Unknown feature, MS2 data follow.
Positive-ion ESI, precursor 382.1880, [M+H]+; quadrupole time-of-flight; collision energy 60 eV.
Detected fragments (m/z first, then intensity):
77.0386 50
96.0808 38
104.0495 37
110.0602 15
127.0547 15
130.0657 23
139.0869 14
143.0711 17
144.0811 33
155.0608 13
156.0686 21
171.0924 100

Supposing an [M+H]+ ion, M works out to 382.1880 - 1.0073 = 381.1807 Da.
A 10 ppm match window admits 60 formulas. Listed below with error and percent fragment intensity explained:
C17H24FN5O4 -1.3 ppm, 100%
C20H23N5O3 +1.7 ppm, 100%
C18H25F2N5S +2.2 ppm, 100%
Tie-break: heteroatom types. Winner C20H23N5O3 (+1.7 ppm, RDBE 12); runner-up C17H24FN5O4 needs more element kinds.
The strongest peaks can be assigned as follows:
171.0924 C11H11N2+, loss of C9H13N3O3
156.0686 C10H8N2+, loss of C10H16N3O3
155.0608 C10H7N2+, loss of C10H17N3O3
139.0869 C7H11N2O+, loss of C13H13N3O2
110.0602 C6H8NO+, loss of C14H16N4O2
104.0495 C7H6N+, loss of C13H18N4O3
96.0808 C6H10N+, loss of C14H14N4O3
77.0386 C6H5+, loss of C14H19N5O3; phenyl
Fragments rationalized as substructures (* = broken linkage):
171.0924 *CCc1cnn(-c2ccccc2)c1
156.0686 *Cc1cnn(-c2ccccc2)c1
155.0608 *Cc1cnn(-c2ccccc2)c1
77.0386 *c1ccccc1
Formula C20H23N5O3 - structure CC1(C2CC2)NC(=O)N(CC(=O)NCCc2cnn(-c3ccccc3)c2)C1=O.
